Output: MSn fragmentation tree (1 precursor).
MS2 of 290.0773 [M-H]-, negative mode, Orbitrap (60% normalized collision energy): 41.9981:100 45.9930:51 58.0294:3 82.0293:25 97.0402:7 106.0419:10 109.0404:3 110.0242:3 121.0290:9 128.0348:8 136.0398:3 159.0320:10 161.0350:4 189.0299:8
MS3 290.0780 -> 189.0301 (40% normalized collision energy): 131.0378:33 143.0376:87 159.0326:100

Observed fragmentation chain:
C13H12N3O5- -(C4H7NO2)-> C9H5N2O3-
1. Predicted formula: C13H13N3O5
2. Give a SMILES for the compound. N1C(=O)CCC(NC(=O)c2cccc([N+](=O)[O-])c2C)C1=O
